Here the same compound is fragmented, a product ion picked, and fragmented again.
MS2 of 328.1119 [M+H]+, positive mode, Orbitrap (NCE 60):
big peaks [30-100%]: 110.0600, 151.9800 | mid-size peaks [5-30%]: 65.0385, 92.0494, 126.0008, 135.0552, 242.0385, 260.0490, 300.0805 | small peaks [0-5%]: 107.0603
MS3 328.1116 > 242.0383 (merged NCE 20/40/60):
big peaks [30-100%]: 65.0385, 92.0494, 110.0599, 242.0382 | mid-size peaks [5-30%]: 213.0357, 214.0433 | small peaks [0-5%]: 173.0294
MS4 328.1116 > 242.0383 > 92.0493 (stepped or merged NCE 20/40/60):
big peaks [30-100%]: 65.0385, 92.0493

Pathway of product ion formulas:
C17H18N3O2S+ -(C5H10O)-> C12H8N3OS+ -(C6H2N2OS)-> C6H6N+
Elemental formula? C17H17N3O2S. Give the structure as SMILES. O=c1c2sccc2n(CC2CCC2)c(=O)n1Cc1ccccn1.
